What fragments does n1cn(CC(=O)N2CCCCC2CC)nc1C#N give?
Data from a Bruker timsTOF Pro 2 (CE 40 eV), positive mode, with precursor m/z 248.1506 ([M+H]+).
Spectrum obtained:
#mass,RA,ion
174.092,0.03,
126.128,0.29,C8H16N+
112.113,1.00,C7H14N+
110.097,0.03,C7H12N+
107.036,0.02,C4H3N4+
98.098,0.11,C6H12N+
97.090,0.02,C6H11N+
95.086,0.30,C7H11+
84.081,0.21,C5H10N+
